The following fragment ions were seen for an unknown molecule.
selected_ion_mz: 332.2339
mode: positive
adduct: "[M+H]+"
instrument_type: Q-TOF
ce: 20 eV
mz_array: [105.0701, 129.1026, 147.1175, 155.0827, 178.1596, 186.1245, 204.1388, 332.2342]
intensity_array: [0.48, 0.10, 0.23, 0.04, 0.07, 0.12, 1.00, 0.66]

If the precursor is [M+H]+, then M = 332.2339 - 1.0073 = 331.2266 Da.
Considering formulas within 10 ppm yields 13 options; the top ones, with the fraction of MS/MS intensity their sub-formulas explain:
C19H29N3O2 +2.0 ppm, 98%
C14H30ClN7 +4.5 ppm, 53%
C12H26FN9O +6.6 ppm, 92%
Assigned: C19H29N3O2; ppm error +2.0; rings + double bonds 7.
MS2 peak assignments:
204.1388 C13H18NO+, loss of C6H12N2O
186.1245 C8H16N3O2+, loss of C11H14
178.1596 C12H20N+, loss of C7H10N2O2
155.0827 C7H11N2O2+, loss of C12H19N
147.1175 C11H15+, loss of C8H15N3O2
129.1026 C6H13N2O+, loss of C13H17NO
105.0701 C8H9+, loss of C11H21N3O2
Substructure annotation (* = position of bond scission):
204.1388 *C(=O)N(C)C(CC)Cc1ccc(C)cc1
186.1245 *N(C)C(=O)NC1CCC(=O)N(C)C1
178.1596 *N(C)C(CC)Cc1ccc(C)cc1
155.0827 *C(=O)NC1CCC(=O)N(C)C1
This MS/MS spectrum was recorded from CCC(Cc1ccc(C)cc1)N(C)C(=O)NC1CCC(=O)N(C)C1, which has the formula C19H29N3O2.
Note: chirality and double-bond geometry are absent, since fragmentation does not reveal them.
